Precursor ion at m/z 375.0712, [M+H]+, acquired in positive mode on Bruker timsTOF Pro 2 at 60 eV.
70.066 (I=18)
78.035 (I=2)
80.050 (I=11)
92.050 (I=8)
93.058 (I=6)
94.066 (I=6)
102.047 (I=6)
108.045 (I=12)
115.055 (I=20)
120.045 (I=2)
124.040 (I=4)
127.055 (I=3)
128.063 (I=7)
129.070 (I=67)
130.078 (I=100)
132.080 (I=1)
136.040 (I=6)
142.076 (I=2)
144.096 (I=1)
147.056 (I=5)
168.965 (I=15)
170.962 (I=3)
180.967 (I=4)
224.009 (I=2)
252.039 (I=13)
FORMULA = C18H19BrN2O2
FRAGMENTS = 252.039 C12H15BrN+, 168.965 C7H6Br+, 130.078 C10H10+, 129.070 C10H9+, 115.055 C9H7+, 108.045 C6H6NO+, 80.050 C5H6N+, 70.066 C4H8N+
SMILES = O=C(O)c1cccnc1CN1CCC(c2ccccc2Br)CC1
